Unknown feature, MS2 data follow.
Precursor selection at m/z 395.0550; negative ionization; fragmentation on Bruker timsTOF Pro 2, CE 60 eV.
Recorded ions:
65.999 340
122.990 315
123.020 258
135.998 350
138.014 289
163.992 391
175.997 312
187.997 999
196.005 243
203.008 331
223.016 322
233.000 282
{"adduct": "[M-H]-", "fragments": "187.997 C10H3FNS-; 123.020 C5H3N2O2-", "formula": "C15H11F3N6O2S", "smiles": "C(C(N)=O)n1cc(C(=O)Nc2nc(-c3c(F)cc(F)cc3F)c(C)s2)nn1"}
